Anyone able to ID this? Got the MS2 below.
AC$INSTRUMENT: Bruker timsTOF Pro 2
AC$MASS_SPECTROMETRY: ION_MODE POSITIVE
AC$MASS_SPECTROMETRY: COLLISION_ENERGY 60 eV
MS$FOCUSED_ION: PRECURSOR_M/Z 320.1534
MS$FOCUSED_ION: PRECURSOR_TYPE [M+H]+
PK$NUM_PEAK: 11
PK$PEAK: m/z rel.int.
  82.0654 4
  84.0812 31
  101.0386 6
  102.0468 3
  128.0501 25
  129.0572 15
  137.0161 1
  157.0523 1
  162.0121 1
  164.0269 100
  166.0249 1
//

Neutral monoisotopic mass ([M+H]+): 320.1534 - 1.0073 = 319.1461 Da
Formula: C17H22ClN3O, +3.1 ppm, RDBE 8 (one of 33 candidates at 10 ppm).
Fragment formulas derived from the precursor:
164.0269 C9H7ClN+, loss of C8H16N2O
129.0572 C9H7N+, loss of C8H16ClN2O
128.0501 C9H6N+, loss of C8H17ClN2O
101.0386 C8H5+, loss of C9H18ClN3O
84.0812 C5H10N+, loss of C12H13ClN2O
Here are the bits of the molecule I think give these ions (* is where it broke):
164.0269 *Cc1c[nH]c2cc(Cl)ccc12
129.0572 *Cc1c[nH]c2cc(*)ccc12
128.0501 *Cc1c[nH]c2cc(*)ccc12
Correct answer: CN(C)C1(C)CCN(C(=O)Cc2c[nH]c3cc(Cl)ccc23)C1 with formula C17H22ClN3O
Why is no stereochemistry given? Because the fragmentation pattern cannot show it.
